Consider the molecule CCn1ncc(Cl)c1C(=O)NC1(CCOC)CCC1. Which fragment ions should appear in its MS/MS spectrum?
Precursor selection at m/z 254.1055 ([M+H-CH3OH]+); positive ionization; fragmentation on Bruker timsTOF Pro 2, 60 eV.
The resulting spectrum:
m/e,norm. int. [%]
66.011,2
72.985,31
73.980,3
77.039,12
79.055,4
128.001,4
128.985,100
157.018,4
